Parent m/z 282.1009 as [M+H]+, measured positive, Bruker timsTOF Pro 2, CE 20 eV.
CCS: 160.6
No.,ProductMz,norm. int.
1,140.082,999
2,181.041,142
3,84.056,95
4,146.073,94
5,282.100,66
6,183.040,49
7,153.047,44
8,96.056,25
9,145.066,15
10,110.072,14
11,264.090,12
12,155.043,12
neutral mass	281.0931
formula	C13H16ClN3O2
smiles	c1(Cl)ccc(C)cc1OCC(O)Cn1cc(C)nn1
